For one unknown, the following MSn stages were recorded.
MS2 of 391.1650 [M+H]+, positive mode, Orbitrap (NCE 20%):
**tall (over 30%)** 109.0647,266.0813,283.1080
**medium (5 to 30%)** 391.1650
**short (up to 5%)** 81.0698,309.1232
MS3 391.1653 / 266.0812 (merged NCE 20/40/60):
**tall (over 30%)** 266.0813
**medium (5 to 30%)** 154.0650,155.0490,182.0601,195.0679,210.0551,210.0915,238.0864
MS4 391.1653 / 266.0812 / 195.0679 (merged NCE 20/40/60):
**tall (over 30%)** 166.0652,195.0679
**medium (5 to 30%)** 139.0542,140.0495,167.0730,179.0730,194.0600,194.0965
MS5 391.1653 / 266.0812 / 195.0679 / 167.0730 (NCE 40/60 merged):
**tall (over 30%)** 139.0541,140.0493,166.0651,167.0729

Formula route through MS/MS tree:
C23H23N2O4+, minus C7H11NO gives C16H12NO3+, minus C3H3O2 gives C13H9NO+, minus CO gives C12H9N+
formula	C23H22N2O4
smiles	CCN1C(=O)c2ccccc2Oc2ccc(C(=O)NC(C)Cc3ccco3)cc21
name	10-ETHYL-N-[1-(2-FURYL)-2-PROPANYL]-11-OXO-10,11-DIHYDRODIBENZO[B,F][1,4]OXAZEPINE-8-CARBOXAMIDE
